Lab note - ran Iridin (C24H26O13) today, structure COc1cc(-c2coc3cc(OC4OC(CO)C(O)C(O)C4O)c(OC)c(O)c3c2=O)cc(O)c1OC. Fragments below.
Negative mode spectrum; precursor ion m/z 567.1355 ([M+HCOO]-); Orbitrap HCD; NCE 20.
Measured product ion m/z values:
359.0774:100 401.0887:3 521.1305:84
